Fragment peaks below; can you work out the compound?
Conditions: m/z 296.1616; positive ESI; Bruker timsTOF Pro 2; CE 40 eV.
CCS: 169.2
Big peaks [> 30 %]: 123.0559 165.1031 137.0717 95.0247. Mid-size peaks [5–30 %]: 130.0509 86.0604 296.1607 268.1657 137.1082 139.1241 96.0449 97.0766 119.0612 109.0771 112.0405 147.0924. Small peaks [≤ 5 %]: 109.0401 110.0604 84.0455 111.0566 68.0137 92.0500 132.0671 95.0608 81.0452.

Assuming [M+H]+, what neutral mass results? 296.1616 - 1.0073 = 295.1543 Da.
Considering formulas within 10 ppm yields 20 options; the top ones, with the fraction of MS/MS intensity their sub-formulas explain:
C15H17N7 -0.7 ppm, 79%
C14H21N3O4 +3.8 ppm, 100%
C12H18FN7O -4.6 ppm, 90%
C14H22ClN5 -6.9 ppm, 88%
C8H22N7O3P +7.3 ppm, 50%
Under C14H21N3O4, m/z 112.0405 reads as C5H6NO2+; under C12H18FN7O it has no valid formula.
Result: C14H21N3O4 explains the most MS/MS signal at +3.8 ppm, RDBE 6.
With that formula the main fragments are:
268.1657 C13H22N3O3+, loss of carbon monoxide (CO)
165.1031 C9H13N2O+, loss of C5H9NO3
137.1082 C8H13N2+, loss of C6H9NO4
137.0717 C7H9N2O+, loss of C7H13NO3
130.0509 C5H8NO3+, loss of C9H14N2O
123.0559 C6H7N2O+, loss of C8H15NO3
86.0604 C4H8NO+, loss of C10H14N2O3
Possible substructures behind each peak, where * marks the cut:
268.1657 *CN(CC(*)C(=O)O)C(=O)c1cn(CC)nc1C(C)C
165.1031 *C(=O)c1cn(CC)nc1C(C)C
137.1082 *c1cn(CC)nc1C(C)C
137.0717 *C(=O)c1cn(*)nc1C(C)C
This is 4-[1-ethyl-3-(propan-2-yl)-1H-pyrazole-4-carbonyl]morpholine-2-carboxylic acid (C14H21N3O4): CCn1cc(C(=O)N2CCOC(C(=O)O)C2)c(C(C)C)n1
